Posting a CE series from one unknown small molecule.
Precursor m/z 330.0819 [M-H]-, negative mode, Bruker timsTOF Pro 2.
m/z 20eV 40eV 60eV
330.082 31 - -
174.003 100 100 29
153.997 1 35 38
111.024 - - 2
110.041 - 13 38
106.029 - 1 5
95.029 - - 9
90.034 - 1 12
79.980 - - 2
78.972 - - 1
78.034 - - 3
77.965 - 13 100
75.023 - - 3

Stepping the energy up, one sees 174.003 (C6H5FNO2S-) lose its lead to 77.965 (NO2S-).
Q: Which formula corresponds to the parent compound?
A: C14H18FNO5S
Q: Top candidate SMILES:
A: O=C(O)C(CNS(=O)(=O)c1ccccc1F)C1CCOCC1
